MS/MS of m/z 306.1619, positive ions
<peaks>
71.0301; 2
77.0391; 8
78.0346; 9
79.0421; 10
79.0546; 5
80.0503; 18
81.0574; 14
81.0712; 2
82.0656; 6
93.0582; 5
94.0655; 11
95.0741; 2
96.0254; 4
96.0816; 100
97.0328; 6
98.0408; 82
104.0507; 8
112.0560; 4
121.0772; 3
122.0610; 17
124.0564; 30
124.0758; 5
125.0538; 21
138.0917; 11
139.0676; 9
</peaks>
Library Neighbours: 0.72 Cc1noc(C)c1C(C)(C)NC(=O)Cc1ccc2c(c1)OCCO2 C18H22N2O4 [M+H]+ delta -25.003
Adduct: [M+H]+
Neutral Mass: 305.1540
Candidate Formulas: C9H20FN9S (-0.1 ppm), C8H22ClF2N7O (+1.2 ppm), C16H20FN3O2 (+2.2 ppm), C14H25FNO3P (-3.2 ppm), C10H22F3N3O4 (-5.3 ppm); 20 CHNOPSFCl formulas within 10 ppm
Formula: C16H20FN3O2
Precursor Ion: C16H21FN3O2+
Fragments: 138.0917 C8H12NO+; 124.0564 C7H7FN+; 98.0408 C5H5FN+; 96.0816 C6H10N+; 94.0655 C6H8N+
Rdbe: 8
Smiles: Cc1noc(C)c1C(C)(C)C(=O)NC(C)c1ccncc1F
Instrument: Bruker timsTOF Pro 2
Collision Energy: 60 eV
Ccs: 169.8
